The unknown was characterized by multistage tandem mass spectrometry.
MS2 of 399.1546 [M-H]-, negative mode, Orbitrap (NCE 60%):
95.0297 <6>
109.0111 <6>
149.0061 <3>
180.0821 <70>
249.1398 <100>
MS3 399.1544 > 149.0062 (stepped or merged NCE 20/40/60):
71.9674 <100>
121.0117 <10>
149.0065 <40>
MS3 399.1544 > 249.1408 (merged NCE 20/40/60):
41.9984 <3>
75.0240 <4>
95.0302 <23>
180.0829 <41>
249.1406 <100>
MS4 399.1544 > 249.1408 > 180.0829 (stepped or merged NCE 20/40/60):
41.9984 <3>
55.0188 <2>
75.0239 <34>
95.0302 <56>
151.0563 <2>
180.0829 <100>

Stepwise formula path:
C22H24FN2O2S- -(C14H19FN2O)-> C8H5OS-
C22H24FN2O2S- -(C8H6OS)-> C14H18FN2O- -(C4H7N)-> C10H11FNO-
- Suggest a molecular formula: C22H25FN2O2S
- Please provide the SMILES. CC1(C(=O)NCc2cccc(F)c2)CCCN(C(=O)CSc2ccccc2)C1
- Compound: N-[(3-FLUOROPHENYL)METHYL]-3-METHYL-1-[2-(PHENYLSULFANYL)ACETYL]PIPERIDINE-3-CARBOXAMIDE
